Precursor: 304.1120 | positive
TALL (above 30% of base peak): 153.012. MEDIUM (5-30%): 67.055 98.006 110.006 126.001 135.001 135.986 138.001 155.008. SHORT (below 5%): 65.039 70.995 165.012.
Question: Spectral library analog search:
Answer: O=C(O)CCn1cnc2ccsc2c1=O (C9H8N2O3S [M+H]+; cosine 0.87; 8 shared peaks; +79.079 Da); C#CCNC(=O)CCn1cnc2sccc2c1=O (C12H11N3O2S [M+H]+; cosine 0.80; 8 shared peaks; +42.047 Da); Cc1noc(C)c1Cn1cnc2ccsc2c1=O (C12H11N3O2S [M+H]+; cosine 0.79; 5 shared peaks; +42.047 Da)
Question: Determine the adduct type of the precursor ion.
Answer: [M+H]+
Question: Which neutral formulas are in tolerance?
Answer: C15H17N3O2S (+1.9 ppm), C10H23FNO4PS (-7.3 ppm), C12H19Cl2N5 (+9.8 ppm); 45 CHNOPSFCl formulas within 10 ppm
Question: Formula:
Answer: C15H17N3O2S
Question: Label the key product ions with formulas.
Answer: 153.012 C6H5N2OS+; 135.986 C6H2NOS+; 67.055 C5H7+
Question: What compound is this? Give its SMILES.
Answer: CN(Cc1nc2ccsc2c(=O)[nH]1)C(=O)CC1C=CCC1
Question: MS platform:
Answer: Bruker timsTOF Pro 2
Question: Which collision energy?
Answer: 60 eV
Question: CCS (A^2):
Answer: 170.5
